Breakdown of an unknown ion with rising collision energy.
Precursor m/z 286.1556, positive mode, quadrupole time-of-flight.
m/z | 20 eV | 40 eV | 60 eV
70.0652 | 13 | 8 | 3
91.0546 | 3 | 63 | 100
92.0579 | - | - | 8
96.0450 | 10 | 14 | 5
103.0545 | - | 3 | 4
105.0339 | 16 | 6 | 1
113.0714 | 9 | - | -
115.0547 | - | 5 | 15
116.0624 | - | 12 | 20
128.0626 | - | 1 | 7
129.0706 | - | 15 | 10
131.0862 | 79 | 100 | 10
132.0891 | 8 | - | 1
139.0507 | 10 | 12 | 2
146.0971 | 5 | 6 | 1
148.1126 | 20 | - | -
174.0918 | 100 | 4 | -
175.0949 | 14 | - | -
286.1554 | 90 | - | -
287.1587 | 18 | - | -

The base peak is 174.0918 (C11H12NO+) when the collision energy is low and 91.0546 (C7H7+) when it is high.
Adduct: [M+H]+
Fragments: 174.0918 C11H12NO+; 148.1126 C10H14N+; 139.0507 C6H7N2O2+; 131.0862 C10H11+; 129.0706 C10H9+; 116.0624 C9H8+; 115.0547 C9H7+; 96.0450 C5H6NO+
Formula: C16H19N3O2
Smiles: c1(CNC(=O)N2CCCC2c2ccccc2)cc(C)no1
